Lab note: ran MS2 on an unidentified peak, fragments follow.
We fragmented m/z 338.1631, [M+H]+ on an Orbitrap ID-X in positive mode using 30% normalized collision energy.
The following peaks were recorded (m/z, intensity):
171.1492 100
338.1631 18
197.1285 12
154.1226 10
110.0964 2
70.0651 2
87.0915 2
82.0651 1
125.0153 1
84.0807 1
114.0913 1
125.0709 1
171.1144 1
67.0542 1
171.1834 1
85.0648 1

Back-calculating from [M+H]+, 338.1631 - 1.0073 yields a neutral mass of 337.1558 Da.
formula_candidates=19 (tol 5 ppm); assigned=C17H24ClN3O2; error=+0.4 ppm; rdbe=7
So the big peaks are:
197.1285 C10H17N2O2+, loss of C7H8ClN
171.1492 C9H19N2O+, loss of C8H6ClNO
154.1226 C9H16NO+, loss of C8H9ClN2O
Which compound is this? 1-[(4-Chlorophenyl)methyl]-3-[1-(oxan-4-yl)pyrrolidin-3-yl]urea, C17H24ClN3O2, SMILES O=C(NCc1ccc(Cl)cc1)NC1CCN(C2CCOCC2)C1.
